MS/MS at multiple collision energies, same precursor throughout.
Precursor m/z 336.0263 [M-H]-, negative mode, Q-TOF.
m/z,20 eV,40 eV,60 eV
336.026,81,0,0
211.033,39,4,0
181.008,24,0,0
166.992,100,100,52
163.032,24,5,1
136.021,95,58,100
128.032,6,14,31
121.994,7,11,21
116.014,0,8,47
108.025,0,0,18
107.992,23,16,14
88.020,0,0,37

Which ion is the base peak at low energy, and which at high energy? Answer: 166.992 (C6H3N2O2S-) and 136.021 (C7H3FNO-), respectively.
What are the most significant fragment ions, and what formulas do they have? 166.992 C6H3N2O2S-; 136.021 C7H3FNO-; 128.032 C6H4F2N-; 121.994 C5H2N2S-; 116.014 C7H2NO-; 108.025 C6H3FN-
Which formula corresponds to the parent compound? C14H9F2N3O3S
Structural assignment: O=C(Cn1c(-c2cccs2)noc1=O)Nc1ccc(F)cc1F
